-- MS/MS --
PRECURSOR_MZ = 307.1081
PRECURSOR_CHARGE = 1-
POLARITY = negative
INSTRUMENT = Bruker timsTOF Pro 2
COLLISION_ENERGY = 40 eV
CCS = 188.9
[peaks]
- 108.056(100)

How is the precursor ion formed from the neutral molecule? [M-H]-
Neutral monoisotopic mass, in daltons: 308.1152
Which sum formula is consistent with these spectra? C13H17ClN6O
Elucidated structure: CC(C)c1ncc(Cl)c(C(=O)NC(C)(C)c2nnc[nH]2)n1
